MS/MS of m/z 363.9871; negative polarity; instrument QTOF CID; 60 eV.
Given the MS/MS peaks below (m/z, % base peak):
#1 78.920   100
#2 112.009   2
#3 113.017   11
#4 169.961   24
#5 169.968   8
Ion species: [M-H]-. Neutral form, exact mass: 364.9946. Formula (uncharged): C13H12BrN5OS. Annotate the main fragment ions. 169.961 C6H5BrN-, 78.920 Br-. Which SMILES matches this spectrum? Cc1cn2nc(NCC(=O)Nc3ccc(Br)cc3)sc2n1.
